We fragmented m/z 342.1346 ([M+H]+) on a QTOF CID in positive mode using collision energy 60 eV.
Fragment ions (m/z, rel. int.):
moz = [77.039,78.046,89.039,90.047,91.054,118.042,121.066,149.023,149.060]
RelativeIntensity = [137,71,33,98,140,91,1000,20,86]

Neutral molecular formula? C19H19NO5
Compound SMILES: COC(=O)c1ccc(CNC(=O)c2ccc3c(c2)OCCCO3)cc1
